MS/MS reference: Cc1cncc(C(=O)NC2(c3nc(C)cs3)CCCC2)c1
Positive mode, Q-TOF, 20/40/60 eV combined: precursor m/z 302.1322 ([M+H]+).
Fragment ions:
100.022[17](C4H6NS+) 112.022[5](C5H6NS+) 138.038[5](C7H8NS+) 164.053[4](C9H10NS+) 166.069[100](C9H12NS+) 168.066[6] 302.132[5](C16H20N3OS+)
CCS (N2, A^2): 172.8
